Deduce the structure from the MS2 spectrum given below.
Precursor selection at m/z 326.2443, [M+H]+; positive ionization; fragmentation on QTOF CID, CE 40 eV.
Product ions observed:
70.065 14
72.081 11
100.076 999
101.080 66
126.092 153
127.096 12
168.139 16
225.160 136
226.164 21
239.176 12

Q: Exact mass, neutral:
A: 325.2365
Q: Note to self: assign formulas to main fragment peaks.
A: 225.160 C12H21N2O2+, 126.092 C7H12NO+, 100.076 C5H10NO+
Q: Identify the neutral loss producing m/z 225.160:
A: C5H11NO
Q: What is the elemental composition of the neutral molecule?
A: C17H31N3O3
Q: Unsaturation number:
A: 4
Q: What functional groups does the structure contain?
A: amide, methoxy, tertiary amine, morpholine, pyrrolidine
Q: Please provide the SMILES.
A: COC1CCN(C2CCCC2N(C)C(=O)CN2CCOCC2)C1
